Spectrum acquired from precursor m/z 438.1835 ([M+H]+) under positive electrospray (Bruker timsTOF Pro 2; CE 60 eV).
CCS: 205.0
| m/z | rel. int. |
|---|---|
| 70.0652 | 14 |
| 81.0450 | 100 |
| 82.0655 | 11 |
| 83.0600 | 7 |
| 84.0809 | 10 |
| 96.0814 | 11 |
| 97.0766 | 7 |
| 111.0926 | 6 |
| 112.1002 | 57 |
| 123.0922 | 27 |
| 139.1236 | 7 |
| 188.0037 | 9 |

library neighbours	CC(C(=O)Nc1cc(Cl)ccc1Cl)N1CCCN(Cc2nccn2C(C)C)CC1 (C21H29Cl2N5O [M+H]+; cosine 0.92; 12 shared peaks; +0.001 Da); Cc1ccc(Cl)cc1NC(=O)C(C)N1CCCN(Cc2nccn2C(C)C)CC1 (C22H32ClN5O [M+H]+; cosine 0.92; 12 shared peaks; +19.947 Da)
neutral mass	437.1749
formula	C21H29Cl2N5O
fragments	123.0922 C7H11N2+; 112.1002 C6H12N2+; 82.0655 C5H8N+; 81.0450 C4H5N2+; 70.0652 C4H8N+
name	N-(2,3-dichlorophenyl)-2-(4-{[1-(propan-2-yl)-1H-imidazol-2-yl]methyl}-1,4-diazepan-1-yl)propanamide
smiles	CC(C(=O)Nc1cccc(Cl)c1Cl)N1CCCN(Cc2nccn2C(C)C)CC1
